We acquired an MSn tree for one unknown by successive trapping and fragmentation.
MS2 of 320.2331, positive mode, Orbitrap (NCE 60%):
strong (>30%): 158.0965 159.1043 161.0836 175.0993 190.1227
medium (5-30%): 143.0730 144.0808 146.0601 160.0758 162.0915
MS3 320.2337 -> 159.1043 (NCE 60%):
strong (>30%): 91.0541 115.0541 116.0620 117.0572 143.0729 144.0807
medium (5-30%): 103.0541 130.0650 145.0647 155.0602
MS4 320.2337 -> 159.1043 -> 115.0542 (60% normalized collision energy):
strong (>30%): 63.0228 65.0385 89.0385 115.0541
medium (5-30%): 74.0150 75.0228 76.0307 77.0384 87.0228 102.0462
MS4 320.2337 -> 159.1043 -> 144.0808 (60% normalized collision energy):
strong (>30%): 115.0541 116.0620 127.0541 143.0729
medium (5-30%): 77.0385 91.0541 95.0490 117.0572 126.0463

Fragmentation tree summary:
C18H30N3O2+ -(C7H17N2O2)-> C11H13N+ -(C2H6N)-> C9H7+
C18H30N3O2+ -(C7H17N2O2)-> C11H13N+ -(CH3)-> C10H10N+
ADDUCT: [M+H]+
FORMULA: C18H29N3O2
SMILES: COc1c(N)ccc2c1CCCC(N1CCN(CCO)CC1)C2
